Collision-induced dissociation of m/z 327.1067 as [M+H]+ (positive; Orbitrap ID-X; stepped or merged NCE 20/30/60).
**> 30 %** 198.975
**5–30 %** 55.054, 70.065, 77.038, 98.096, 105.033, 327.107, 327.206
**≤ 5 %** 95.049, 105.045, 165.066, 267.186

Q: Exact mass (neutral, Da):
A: 326.0994
Q: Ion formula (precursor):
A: C15H24BrN2O+
Q: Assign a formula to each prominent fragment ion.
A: 198.975 C8H8BrO+, 105.033 C7H5O+, 98.096 C6H12N+, 77.038 C6H5+, 70.065 C4H8N+, 55.054 C4H7+
Q: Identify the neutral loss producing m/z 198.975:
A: C7H16N2
Q: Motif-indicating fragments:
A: 77.038 = phenyl
Q: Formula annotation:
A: C15H23BrN2O
Q: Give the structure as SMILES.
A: COc1ccc(CN(C)C2CCN(C)CC2)cc1Br
